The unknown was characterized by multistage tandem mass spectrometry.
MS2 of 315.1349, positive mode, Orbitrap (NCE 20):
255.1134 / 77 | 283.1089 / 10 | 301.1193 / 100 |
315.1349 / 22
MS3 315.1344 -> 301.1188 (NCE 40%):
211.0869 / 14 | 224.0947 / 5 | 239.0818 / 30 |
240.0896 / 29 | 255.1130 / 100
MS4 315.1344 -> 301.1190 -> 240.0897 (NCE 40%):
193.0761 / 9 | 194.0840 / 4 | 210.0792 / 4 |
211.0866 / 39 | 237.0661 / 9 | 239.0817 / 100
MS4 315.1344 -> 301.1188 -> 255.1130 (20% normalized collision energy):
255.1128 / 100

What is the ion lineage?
C17H19N2O4+ -(CH2)-> C16H17N2O4+ -(C2H5O2)-> C14H12N2O2+
C17H19N2O4+ -(CH2)-> C16H17N2O4+ -(CH2O2)-> C15H15N2O2+
ADDUCT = [M+H]+
FORMULA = C17H18N2O4
CLASS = Indoles and derivatives / Pyridoindoles
NAME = DMCM
SMILES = CCc1c(C(=O)OC)ncc2[nH]c3cc(OC)c(OC)cc3c12
